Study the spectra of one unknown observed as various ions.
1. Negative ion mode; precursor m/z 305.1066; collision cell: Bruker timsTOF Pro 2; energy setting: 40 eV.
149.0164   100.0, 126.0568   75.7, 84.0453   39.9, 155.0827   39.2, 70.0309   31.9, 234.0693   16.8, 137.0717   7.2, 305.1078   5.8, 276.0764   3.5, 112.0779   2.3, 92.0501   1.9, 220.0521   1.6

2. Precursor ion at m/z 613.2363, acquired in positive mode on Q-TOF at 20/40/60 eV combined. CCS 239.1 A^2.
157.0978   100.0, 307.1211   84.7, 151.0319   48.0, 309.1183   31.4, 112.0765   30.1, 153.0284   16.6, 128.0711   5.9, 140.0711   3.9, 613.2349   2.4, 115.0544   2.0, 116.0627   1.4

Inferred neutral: 306.1139 from 305.1066 as [M-H]-, 306.1145 from 613.2363 as [2M+H]+
Q: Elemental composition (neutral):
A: C16H19ClN2O2
Q: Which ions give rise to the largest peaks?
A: from the [M-H]- precursor, 155.0827 C7H11N2O2-; 149.0164 C9H6Cl-; 126.0568 C6H8NO2-; 84.0453 C4H6NO-; 70.0309 C3H4NO-
Q: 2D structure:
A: CC1(C(=O)NC2CCc3c(Cl)cccc32)CCC(=O)NC1
Q: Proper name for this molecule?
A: N-(4-chloro-2,3-dihydro-1H-inden-1-yl)-3-methyl-6-oxopiperidine-3-carboxamide
